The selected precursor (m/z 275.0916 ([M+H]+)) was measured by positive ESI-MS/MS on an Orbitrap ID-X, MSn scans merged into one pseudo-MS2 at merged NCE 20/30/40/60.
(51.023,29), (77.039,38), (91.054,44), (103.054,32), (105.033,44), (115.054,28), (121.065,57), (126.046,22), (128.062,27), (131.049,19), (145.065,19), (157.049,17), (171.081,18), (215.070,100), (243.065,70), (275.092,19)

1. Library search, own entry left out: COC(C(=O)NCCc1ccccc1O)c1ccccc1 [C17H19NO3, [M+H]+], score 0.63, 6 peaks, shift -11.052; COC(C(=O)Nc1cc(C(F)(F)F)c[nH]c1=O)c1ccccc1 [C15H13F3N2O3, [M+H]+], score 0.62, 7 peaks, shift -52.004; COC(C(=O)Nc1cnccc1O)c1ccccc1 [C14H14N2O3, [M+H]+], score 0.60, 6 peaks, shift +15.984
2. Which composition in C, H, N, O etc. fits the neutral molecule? C15H14O5
3. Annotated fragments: 243.065 C14H11O4+; 215.070 C13H11O3+; 121.065 C8H9O+; 105.033 C7H5O+; 103.054 C8H7+; 91.054 C7H7+; 77.039 C6H5+; 51.023 C4H3+
4. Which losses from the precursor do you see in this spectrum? CH4O (methanol) to 243.065
5. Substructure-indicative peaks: 91.054 = benzyl/tropylium; 77.039 = phenyl
6. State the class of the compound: Dihydrofurans / Furanones
7. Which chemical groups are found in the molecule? lactone; methoxy; benzene ring; epoxide
8. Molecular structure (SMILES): COC1=CC(=O)OC1=C(OC)C1OC1c1ccccc1
